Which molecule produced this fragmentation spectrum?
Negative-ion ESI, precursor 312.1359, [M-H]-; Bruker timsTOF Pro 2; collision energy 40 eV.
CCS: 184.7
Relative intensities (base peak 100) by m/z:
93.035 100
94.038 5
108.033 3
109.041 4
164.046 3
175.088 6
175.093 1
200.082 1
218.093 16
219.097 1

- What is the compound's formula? C17H19N3O3
- Structure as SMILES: O=C(N)c1c[nH]c(C(=O)N2CCC(Oc3ccccc3)CC2)c1
